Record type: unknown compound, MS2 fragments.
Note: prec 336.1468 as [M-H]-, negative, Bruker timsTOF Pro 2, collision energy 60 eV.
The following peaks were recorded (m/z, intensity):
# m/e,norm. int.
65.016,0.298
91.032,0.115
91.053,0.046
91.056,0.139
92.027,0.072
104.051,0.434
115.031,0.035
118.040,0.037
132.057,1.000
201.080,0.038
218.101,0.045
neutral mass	337.1539
precursor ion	C18H18N5O2-
formula	C18H19N5O2
rdbe	12
groups	amide; benzene ring; pyrazole; pyrimidine
smiles	Cc1ccn2ncc(C(=O)NCCNC(=O)Cc3ccccc3)c2n1
name	N-[2-({5-methylpyrazolo[1,5-a]pyrimidin-3-yl}formamido)ethyl]-2-phenylacetamide
